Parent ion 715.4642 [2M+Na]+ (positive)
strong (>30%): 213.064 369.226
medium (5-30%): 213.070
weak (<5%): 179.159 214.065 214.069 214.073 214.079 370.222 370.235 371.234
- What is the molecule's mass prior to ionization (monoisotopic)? 346.2369
- Elemental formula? C19H30N4O2
- Candidate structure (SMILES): CC(C)CN1CCC(CNC(=O)NCCC(=O)Nc2ccccc2)C1
- MS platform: Bruker timsTOF Pro 2
- CE: 20/40/60 eV combined
- Collision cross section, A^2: 277.5
